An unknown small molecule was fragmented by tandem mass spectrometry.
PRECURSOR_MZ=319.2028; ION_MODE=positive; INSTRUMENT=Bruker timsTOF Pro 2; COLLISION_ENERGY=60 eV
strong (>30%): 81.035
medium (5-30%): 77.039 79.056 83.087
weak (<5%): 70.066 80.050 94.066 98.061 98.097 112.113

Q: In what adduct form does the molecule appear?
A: [M+H]+
Q: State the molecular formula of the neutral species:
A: C18H26N2O3
Q: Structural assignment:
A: C(=O)(NC1CC2CCC1O2)N(Cc1ccoc1)C1CCCCC1
